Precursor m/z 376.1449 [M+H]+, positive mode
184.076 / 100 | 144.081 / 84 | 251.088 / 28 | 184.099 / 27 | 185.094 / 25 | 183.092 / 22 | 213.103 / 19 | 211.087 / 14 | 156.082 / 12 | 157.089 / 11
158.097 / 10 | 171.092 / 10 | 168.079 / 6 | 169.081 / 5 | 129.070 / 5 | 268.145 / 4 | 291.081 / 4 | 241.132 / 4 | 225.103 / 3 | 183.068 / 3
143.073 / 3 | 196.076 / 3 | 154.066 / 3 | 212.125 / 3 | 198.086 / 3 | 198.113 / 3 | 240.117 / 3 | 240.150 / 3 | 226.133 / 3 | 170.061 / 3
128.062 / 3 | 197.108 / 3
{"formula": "C17H21N5O3S", "fragments": "268.145 C16H18N3O+; 211.087 C13H11N2O+; 183.092 C12H11N2+; 183.068 C10H7N4+", "groups": "amide; sulfonamide; benzene ring", "smiles": "Cc1c(C(=O)NC2CC2)nnn1-c1cccc2c1CCN(S(C)(=O)=O)C2", "instrument": "Bruker timsTOF Pro 2", "collision_energy": "40 eV", "ccs": "188.2"}
